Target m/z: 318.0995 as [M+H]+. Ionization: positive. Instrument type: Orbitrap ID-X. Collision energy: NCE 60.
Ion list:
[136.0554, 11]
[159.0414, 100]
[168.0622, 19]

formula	C12H14F3N5S
fragments	168.0622 C9H8F2N+, 159.0414 C8H6F3+, 136.0554 C8H7FN+
groups	secondary amine; thioether; benzene ring; trifluoromethyl
smiles	Cn1nnnc1SCCNCc1ccccc1C(F)(F)F
name	2-[(1-methyl-1H-tetraazol-5-yl)sulfanyl]-N-[2-(trifluoromethyl)benzyl]ethanamine
